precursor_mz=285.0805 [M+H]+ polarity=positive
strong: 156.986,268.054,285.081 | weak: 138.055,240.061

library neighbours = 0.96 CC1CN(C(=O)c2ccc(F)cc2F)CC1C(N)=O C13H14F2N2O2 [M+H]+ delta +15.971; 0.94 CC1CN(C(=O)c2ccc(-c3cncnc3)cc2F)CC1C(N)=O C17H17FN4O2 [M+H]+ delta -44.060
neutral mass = 284.0728
formula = C13H14ClFN2O2
neutral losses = H3N (ammonia) to 268.054
rdbe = 7
smiles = CC1CN(C(=O)c2ccc(Cl)cc2F)CC1C(N)=O
instrument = Bruker timsTOF Pro 2
collision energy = 20 eV
ccs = 159.7
